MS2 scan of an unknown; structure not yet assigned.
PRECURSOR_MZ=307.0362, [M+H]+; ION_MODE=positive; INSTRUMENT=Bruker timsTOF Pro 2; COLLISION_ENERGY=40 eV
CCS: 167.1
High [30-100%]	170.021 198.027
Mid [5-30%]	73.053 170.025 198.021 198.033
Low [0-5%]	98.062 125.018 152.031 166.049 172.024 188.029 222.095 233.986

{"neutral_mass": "306.0286", "precursor_ion": "C11H10F3N2O3S+", "fragments": "170.021 C8H3F3N+, 73.053 C3H7NO+", "formula": "C11H9F3N2O3S", "rdbe": "7", "groups": "amide, nitrile, benzene ring, trifluoromethyl", "smiles": "FC(F)(F)c1cc(S(=O)(=O)CC(=O)NC)ccc1C#N"}
